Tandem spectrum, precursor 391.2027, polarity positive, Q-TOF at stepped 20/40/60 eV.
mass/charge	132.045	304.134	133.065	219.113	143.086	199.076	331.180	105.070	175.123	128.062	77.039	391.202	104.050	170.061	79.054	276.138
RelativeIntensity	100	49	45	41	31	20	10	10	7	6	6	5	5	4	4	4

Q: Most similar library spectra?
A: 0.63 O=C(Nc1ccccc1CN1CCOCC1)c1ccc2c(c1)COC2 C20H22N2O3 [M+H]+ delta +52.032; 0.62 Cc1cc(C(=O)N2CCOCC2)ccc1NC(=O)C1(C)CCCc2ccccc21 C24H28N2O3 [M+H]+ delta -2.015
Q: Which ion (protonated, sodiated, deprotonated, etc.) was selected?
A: [M+H]+
Q: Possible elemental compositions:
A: C24H26N2O3 (+2.8 ppm), C18H34ClF3OS (-4.3 ppm), C14H32F2N4O2S2 (+5.0 ppm), C13H32ClFN6O2S (-6.6 ppm); 79 CHNOPSFCl formulas within 10 ppm
Q: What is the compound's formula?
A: C24H26N2O3
Q: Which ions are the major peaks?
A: 304.134 C20H18NO2+; 219.113 C12H15N2O2+; 143.086 C11H11+; 133.065 C9H9O+; 132.045 C8H6NO+
Q: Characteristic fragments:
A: 77.039 = phenyl
Q: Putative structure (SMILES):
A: CCc1ccc(-c2ccc(C(=O)Nc3ccccc3CN(CC)C(C)=O)o2)cc1
